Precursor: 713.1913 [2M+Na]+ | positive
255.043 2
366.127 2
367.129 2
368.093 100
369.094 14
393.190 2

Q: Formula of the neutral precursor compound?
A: C18H16FNO5
Q: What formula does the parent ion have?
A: C36H32F2N2NaO10+
Q: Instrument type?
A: Bruker timsTOF Pro 2
Q: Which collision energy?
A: stepped 20/40/60 eV
Q: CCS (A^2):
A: 263.8
